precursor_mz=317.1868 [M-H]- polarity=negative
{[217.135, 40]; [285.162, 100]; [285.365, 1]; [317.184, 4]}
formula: C18H26N2O3
neutral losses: CH4O (methanol) to 285.162
smiles: COC(C)CC(=O)N1CCC(NC(=O)c2ccccc2C)CC1
name: N-[1-(3-methoxybutanoyl)piperidin-4-yl]-2-methylbenzamide
instrument: Bruker timsTOF Pro 2
collision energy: 20 eV
ccs: 185.6
